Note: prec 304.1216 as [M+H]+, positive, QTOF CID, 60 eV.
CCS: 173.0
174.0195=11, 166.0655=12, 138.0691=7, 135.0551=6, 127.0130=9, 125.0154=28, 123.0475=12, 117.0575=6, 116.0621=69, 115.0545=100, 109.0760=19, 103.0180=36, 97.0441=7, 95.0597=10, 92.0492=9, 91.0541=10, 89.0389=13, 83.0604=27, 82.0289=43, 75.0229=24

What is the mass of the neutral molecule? 303.1138. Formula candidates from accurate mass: C13H21NO5S (+0.9 ppm), C16H18ClN3O (+1.6 ppm), C8H22ClN5O3S (+3.7 ppm), C9H21NO10 (-7.3 ppm), C9H14F5N5O (+8.2 ppm); 39 CHNOPSFCl formulas within 10 ppm. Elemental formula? C16H18ClN3O. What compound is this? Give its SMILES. C(C)c1nn(C)cc1C(=O)NC1CC1c1ccc(Cl)cc1.
